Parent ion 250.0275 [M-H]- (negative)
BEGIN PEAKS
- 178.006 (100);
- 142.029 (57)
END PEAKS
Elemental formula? C12H10ClNO3. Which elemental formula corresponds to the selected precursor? C12H9ClNO3-. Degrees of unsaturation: 8. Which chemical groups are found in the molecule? ester; aldehyde; benzene ring; indole; aryl chloride. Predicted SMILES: CCOC(=O)c1[nH]c2ccc(Cl)cc2c1C=O. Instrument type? Orbitrap ID-X. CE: NCE 60%.
